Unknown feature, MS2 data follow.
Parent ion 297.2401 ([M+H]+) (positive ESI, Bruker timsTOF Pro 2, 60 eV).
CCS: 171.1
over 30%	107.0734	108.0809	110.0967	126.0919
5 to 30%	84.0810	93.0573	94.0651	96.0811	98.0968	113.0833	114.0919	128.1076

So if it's [M+H]+, the molecule itself is 297.2401 - 1.0073 = 296.2328 Da.
Mass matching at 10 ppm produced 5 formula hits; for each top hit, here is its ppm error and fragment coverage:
C14H28N6O +1.2 ppm, 100%
C11H29FN6O2 -2.6 ppm, 12%
C19H30F2 +4.3 ppm, 0%
C18H32O3 -7.8 ppm, 0%
Fragment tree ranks C14H28N6O first (+1.2 ppm, RDBE 4).
Explaining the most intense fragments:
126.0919 C7H12NO+, loss of C7H17N5
110.0967 C7H12N+, loss of C7H17N5O
108.0809 C7H10N+, loss of C7H19N5O
107.0734 C7H9N+, loss of C7H20N5O
96.0811 C6H10N+, loss of C8H19N5O
Suggested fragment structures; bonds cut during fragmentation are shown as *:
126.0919 *CN1CCCC(O)(C*)C1
The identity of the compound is CN(C)CC1(O)CCCN(Cc2nnnn2C(C)(C)C)C1, formula C14H28N6O.
